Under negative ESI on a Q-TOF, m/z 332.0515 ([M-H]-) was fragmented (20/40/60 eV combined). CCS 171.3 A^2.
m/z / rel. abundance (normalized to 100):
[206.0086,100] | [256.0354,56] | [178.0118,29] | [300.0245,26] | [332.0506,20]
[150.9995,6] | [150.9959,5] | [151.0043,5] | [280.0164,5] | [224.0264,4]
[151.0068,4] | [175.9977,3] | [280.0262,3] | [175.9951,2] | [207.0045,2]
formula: C15H12FN3O3S
rdbe: 11
name: methyl 4-fluoro-3-{[(1H-imidazol-5-yl)formamido]methyl}-1-benzothiophene-2-carboxylate
smiles: c1cc(F)c2c(CNC(=O)c3cnc[nH]3)c(C(=O)OC)sc2c1
